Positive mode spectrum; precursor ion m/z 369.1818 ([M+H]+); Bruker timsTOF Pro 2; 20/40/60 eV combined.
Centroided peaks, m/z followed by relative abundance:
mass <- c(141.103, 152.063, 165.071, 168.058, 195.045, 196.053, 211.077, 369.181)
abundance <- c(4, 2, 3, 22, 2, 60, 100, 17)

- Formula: C21H24N2O4
- Structural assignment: CNC(=O)CC1CN(C(=O)c2ccccc2-c2ccccc2OC)CC1O
